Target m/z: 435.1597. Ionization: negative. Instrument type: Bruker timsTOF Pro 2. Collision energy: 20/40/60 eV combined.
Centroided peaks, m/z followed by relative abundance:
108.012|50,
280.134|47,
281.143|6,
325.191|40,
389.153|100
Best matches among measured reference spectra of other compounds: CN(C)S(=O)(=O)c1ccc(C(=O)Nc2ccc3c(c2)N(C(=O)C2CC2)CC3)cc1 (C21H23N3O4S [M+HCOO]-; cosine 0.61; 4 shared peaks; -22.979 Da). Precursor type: [M+HCOO]-. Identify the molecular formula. C20H26N2O4S. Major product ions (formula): 389.153 C20H25N2O4S-; 280.134 C18H18NO2-; 108.012 C2H6NO2S-. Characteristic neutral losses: CH2O2 (formic acid from the adduct) to 389.153. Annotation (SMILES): Cc1oc(S(=O)(=O)N(C)C)cc1C(=O)NC1CCc2ccc(C(C)C)cc21.
